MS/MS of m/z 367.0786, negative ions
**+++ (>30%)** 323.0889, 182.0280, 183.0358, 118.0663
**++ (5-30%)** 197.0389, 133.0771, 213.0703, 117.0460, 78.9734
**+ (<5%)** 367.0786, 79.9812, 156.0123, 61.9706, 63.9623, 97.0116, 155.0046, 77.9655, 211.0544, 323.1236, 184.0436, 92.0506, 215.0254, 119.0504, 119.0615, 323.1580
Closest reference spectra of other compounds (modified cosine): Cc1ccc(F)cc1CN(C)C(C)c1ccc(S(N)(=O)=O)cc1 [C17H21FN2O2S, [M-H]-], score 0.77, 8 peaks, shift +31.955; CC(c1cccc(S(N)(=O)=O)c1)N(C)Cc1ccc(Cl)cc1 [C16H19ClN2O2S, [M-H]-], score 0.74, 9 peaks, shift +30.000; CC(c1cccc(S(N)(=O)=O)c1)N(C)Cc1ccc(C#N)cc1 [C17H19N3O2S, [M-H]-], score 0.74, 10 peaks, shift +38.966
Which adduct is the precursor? [M-H]-
What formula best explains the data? C16H20N2O4S2
Report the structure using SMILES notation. Cc1sc(C(=O)O)cc1CN(C)C(C)c1ccc(S(N)(=O)=O)cc1
Instrument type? Orbitrap ID-X, MSn scans merged into one pseudo-MS2
Collision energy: merged NCE 20/30/40/60
